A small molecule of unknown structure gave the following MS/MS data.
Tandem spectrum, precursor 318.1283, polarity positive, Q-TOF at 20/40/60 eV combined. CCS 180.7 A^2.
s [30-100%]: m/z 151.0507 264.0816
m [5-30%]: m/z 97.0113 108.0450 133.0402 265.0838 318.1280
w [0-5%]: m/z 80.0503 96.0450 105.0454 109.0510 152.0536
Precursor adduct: [M+H]+
Which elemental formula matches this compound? C16H19N3O2S
Translate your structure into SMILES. O=C(NCc1ccc(OCC2CC2)nc1)NCc1cccs1
Assigned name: 1-{[6-(cyclopropylmethoxy)pyridin-3-yl]methyl}-3-[(thiophen-2-yl)methyl]urea
